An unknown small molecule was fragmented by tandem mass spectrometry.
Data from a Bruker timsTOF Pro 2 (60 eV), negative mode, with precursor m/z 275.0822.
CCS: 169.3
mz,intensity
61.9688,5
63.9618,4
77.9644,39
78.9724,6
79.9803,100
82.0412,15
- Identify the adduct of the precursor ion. [M-H]-
- How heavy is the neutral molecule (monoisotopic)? 276.0892
- Identify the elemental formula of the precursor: C9H15N4O4S-
- Assign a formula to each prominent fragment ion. 82.0412 C3H4N3-, 79.9803 H2NO2S-, 78.9724 HNO2S-, 77.9644 NO2S-, 61.9688 NOS-
- How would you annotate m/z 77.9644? NO2S-
- Precursor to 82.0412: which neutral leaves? C6H11NO4S
- Assigned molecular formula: C9H16N4O4S
- Degrees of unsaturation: 4
- Functional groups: carboxylic acid; sulfonamide
- Inferred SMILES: C(=O)(O)C(CC(C)C)NS(=O)(=O)c1cnn(C)n1
